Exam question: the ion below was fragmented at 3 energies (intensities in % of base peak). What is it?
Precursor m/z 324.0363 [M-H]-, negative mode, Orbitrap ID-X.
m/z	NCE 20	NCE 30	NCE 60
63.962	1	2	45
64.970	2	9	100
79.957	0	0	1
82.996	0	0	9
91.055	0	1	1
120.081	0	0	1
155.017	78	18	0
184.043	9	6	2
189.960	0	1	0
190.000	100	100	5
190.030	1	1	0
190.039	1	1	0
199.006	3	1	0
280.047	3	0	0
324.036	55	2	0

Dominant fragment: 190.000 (C6H8NO2S2-) at low energy, 64.970 (HO2S-) at high energy.
1. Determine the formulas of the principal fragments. 190.000 C6H8NO2S2-, 155.017 C7H7O2S-, 64.970 HO2S-, 63.962 O2S-
2. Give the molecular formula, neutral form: C14H15NO4S2
3. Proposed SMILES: Cc1ccc(C(=O)O)cc1S(=O)(=O)N(C)Cc1cccs1
